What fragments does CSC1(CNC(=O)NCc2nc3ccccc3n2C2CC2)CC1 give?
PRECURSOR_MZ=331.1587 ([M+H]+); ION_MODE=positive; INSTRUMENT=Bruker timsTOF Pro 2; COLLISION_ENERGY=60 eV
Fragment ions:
- intense [over 30%]: 156.0688 [C10H8N2+] / 171.0923 [C11H11N2+] / 169.0767 [C11H9N2+] / 143.0610 [C9H7N2+]
- moderate [5 to 30%]: 131.0622 [C5H11N2S+] / 132.0685 [C8H8N2+] / 102.0345 [C7H4N+] / 130.0655 / 129.0453 [C8H5N2+] / 129.0579 [C9H7N+] / 155.0614 [C10H7N2+] / 119.0609 [C7H7N2+] / 77.0388 [C6H5+] / 130.0464
- faint [up to 5%]: 104.0498 / 92.0502 / 145.0780 [C6H13N2S+] / 144.0813 / 154.0654 [C11H8N+] / 103.0546
CCS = 181.0
